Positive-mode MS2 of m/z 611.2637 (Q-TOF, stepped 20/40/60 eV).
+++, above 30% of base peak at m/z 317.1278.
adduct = [2M+Na]+
formula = C18H18N2O2
